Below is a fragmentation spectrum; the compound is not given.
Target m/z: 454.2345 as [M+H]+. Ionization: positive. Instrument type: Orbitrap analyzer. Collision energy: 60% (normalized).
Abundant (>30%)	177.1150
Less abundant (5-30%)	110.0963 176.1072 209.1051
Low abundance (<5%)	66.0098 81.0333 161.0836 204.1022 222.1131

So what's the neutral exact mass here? 453.2264. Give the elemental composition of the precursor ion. C25H32N3O5+. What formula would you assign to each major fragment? 177.1150 C11H15NO+, 176.1072 C11H14NO+. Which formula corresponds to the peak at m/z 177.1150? C11H15NO+. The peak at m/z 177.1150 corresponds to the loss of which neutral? C14H17N2O4. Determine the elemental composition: C25H31N3O5. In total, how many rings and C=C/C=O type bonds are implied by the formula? 12. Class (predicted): Azoles. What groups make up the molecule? alcohol; methoxy; benzene ring; pyridine. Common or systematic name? Cenerimod. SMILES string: CCc1cc(-c2noc(-c3cc(OC)nc(C4CCCC4)c3)n2)cc(C)c1OCC(O)CO.
